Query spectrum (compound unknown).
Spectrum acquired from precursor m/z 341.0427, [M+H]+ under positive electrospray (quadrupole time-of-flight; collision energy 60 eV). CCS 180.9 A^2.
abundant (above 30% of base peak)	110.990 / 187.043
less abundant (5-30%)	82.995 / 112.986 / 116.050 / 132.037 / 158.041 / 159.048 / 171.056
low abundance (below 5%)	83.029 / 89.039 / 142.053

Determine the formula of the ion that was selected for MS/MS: C14H14FN2O3S2+. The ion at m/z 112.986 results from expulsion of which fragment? C9H12N2O3S. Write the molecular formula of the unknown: C14H13FN2O3S2. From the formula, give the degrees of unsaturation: 9. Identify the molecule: N-[3-(cyclopropylsulfamoyl)-4-fluorophenyl]thiophene-3-carboxamide. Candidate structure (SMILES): Fc1ccc(NC(=O)c2ccsc2)cc1S(=O)(=O)NC1CC1.
